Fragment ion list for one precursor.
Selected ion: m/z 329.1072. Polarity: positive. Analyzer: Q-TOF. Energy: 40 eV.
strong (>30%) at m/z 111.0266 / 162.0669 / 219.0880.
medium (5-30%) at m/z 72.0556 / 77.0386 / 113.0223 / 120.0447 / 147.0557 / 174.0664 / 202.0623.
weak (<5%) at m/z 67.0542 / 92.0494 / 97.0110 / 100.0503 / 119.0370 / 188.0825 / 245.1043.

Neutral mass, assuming [M+H]+: 329.1072 - 1.0073 = 328.0999 Da.
The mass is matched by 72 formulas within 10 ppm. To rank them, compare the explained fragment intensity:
C16H16N4O2S +1.6 ppm, 100%
C13H17FN4O3S -1.9 ppm, 100%
C14H21N2O3PS -3.4 ppm, 100%
C13H14F2N4O4 +4.9 ppm, 100%
C9H16N10S2 -0.5 ppm, 98%
Both C16H16N4O2S and C13H14F2N4O4 account for the product ions equally. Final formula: C16H16N4O2S (+1.6 ppm, RDBE 11).
Going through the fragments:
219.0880 C10H11N4O2+, loss of C6H6S
202.0623 C10H8N3O2+, loss of C6H9NS
174.0664 C9H8N3O+, loss of C7H9NOS
162.0669 C8H8N3O+, loss of C8H9NOS
120.0447 C7H6NO+, loss of C9H11N3OS
111.0266 C6H7S+, loss of C10H10N4O2
77.0386 C6H5+, loss of C10H12N4O2S; phenyl
Fragmentation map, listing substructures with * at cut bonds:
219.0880 *NC(=O)COc1ccccc1-c1nnc[nH]1
202.0623 *C(=O)COc1ccccc1-c1nnc[nH]1
174.0664 *COc1ccccc1-c1nnc[nH]1
162.0669 *Oc1ccccc1-c1nnc[nH]1
It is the C16H16N4O2S compound drawn as CC(NC(=O)COc1ccccc1-c1nnc[nH]1)c1cccs1.
Stereoisomers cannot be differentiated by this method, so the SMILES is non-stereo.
